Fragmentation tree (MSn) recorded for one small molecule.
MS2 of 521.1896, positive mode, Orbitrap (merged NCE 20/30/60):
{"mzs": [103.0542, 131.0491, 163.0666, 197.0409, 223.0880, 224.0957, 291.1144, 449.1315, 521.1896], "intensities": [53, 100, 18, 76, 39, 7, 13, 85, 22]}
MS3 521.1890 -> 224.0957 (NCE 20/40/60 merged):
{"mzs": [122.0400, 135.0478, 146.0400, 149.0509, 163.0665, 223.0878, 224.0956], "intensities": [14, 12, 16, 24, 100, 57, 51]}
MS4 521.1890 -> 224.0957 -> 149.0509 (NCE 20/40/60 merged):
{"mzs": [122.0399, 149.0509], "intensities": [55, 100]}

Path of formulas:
C26H28F3N2O6+ -(C15H15F2O4)-> C11H13FN2O2+
State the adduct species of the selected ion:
[M+H]+
Provide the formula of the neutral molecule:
C26H27F3N2O6
Candidate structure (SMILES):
c12cc(F)c(NC(=O)C3(c4ccc5c(c4)OC(F)(F)O5)CC3)cc1cc(C(C)(C)CO)n2CC(O)CO
Compound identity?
Tezacaftor
